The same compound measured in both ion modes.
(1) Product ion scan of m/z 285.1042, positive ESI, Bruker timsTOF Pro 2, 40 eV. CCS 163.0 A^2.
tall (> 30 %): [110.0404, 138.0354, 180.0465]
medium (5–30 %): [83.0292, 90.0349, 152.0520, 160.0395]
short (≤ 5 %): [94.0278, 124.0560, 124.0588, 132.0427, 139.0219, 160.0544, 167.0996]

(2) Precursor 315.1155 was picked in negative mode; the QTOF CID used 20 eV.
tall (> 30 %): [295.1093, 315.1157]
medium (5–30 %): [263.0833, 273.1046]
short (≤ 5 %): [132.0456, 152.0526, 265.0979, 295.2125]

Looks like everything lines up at 316.1231 from 285.1042 as [M+H-CH3OH]+, 316.1228 from 315.1155 as [M-H]- neutral.
FORMULA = C17H17FN2O3
FRAGMENTS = from the [M+H-CH3OH]+ precursor, 180.0465 C9H7FNO2+, 160.0395 C9H6NO2+, 152.0520 C8H7FNO+, 138.0354 C7H5FNO+, 110.0404 C6H5FN+
SMILES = COCc1ccc(NC(=O)c2ccc(F)c(NC(C)=O)c2)cc1
